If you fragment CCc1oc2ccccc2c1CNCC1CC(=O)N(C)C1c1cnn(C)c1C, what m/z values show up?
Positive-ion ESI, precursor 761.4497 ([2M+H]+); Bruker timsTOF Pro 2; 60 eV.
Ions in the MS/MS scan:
# strong
159.081 [C11H11O+] 194.129 [C10H16N3O+]
# medium
98.060 [C5H8NO+] 223.155 [C11H19N4O+]
# weak
131.085 [C10H11+]
